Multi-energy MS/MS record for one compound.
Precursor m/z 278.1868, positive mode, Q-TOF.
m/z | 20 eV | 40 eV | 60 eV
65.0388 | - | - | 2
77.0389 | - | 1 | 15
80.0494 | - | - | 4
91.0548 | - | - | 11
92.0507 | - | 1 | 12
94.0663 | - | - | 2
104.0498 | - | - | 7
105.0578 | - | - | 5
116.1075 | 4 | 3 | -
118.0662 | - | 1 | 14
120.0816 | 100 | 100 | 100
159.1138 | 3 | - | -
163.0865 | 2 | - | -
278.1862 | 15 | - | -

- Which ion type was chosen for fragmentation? [M+H]+
- What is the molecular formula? C15H23N3O2
- Structure, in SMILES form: CCC1CN(C(=O)NCCc2ccncc2C)CCO1
